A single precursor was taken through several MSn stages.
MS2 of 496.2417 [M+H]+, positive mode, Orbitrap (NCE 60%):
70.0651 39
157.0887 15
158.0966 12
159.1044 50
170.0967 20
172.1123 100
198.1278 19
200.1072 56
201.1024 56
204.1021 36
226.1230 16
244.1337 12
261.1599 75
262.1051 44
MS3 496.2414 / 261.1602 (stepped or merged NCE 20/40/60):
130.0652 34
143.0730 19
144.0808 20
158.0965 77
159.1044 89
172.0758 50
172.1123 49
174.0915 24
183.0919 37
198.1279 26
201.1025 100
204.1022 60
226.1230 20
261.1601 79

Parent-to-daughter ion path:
C25H33F3N3O4+, minus C10H12F3NO2 gives C15H21N2O2+
Question: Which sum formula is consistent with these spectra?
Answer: C25H32F3N3O4
Question: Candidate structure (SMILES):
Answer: C(C)(Cc1cc2c(c(C(N)=O)c1)N(CCCO)CC2)NCCOc1ccccc1OCC(F)(F)F
Question: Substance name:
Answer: Silodosin
